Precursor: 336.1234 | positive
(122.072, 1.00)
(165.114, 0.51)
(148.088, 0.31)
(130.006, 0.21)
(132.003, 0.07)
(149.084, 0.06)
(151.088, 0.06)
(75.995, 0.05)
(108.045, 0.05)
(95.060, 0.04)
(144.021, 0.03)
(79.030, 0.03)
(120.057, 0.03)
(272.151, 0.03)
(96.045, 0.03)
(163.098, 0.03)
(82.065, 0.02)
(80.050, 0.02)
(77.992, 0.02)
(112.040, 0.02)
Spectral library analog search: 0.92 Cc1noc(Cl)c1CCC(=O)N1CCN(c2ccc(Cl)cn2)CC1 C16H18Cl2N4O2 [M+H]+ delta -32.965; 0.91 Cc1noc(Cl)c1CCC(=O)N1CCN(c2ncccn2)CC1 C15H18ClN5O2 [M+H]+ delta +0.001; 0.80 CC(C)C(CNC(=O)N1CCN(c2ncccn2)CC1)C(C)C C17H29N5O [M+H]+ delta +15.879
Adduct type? [M+H]+
Formula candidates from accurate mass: C15H18ClN5O2 (+3.6 ppm), C12H22ClN5O2S (-6.4 ppm), C8H23FN5O4PS (-9.3 ppm); 68 CHNOPSFCl formulas within 10 ppm
So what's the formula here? C15H18ClN5O2
What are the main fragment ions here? 165.114 C8H13N4+, 148.088 C8H10N3+, 122.072 C6H8N3+
Top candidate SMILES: Cc1noc(Cl)c1CCC(=O)N1CCN(c2cnccn2)CC1
Which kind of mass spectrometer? Bruker timsTOF Pro 2
Which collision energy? 40 eV
CCS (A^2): 164.2
